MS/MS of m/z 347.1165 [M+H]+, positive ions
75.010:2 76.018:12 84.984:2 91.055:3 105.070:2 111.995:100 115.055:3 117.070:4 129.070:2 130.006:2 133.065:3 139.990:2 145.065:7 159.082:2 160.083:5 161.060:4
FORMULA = C18H19ClN2O3
SMILES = COc1cc2c(cc1OC)CCN(C(=O)c1ccc(Cl)cn1)CC2
INSTRUMENT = Bruker timsTOF Pro 2
COLLISION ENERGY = 60 eV
CCS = 173.8
